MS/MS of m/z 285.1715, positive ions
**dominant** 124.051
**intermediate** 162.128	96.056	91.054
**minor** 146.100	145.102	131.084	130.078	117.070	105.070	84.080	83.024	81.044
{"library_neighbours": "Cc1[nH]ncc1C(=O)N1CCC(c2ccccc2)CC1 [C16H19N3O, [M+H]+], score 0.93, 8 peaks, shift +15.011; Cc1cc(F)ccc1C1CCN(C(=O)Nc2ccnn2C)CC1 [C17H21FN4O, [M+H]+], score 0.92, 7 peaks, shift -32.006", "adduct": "[M+H]+", "formula": "C16H20N4O", "smiles": "Cn1nccc1NC(=O)N1CCC(c2ccccc2)CC1", "instrument": "Bruker timsTOF Pro 2", "collision_energy": "40 eV", "ccs": "177.4"}
